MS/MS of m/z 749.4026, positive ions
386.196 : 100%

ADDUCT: [2M+Na]+
NEUTRAL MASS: 363.2059
FORMULA: C21H25N5O
FRAGMENTS: 386.196 C21H25N5NaO+
INSTRUMENT: Bruker timsTOF Pro 2
COLLISION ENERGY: 40 eV
CCS: 268.3
